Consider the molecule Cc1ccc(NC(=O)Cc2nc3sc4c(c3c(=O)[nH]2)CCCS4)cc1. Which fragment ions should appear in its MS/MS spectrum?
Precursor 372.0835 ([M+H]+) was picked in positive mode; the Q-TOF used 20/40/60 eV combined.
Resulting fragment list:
**intense [above 30% of base peak]** 237.015, 372.084
**moderate [5-30%]** 108.081, 162.025, 195.005, 239.012, 265.011, 354.071
**faint [below 5%]** 177.978, 191.994, 219.988, 236.979
Ion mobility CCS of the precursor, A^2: 191.4
